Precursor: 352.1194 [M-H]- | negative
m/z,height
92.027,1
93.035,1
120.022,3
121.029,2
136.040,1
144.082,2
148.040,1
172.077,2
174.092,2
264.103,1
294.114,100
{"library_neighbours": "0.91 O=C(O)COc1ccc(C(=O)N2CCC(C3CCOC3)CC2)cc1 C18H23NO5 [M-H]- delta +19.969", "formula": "C20H19NO5", "smiles": "O=C(O)COc1ccc(C(=O)N2CCC3(C2)OCc2ccccc23)cc1", "name": "2-[4-({3H-spiro[2-benzofuran-1,3'-pyrrolidin]-1'-yl}carbonyl)phenoxy]acetic acid", "instrument": "Bruker timsTOF Pro 2", "collision_energy": "40 eV", "ccs": "194.2"}
